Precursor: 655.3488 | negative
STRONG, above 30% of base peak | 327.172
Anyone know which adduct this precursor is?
[2M-H]-
Which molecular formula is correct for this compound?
C19H24N2O3
Annotate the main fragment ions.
327.172 C19H23N2O3-
MS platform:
Bruker timsTOF Pro 2
Energy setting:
40 eV
CCS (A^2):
251.9
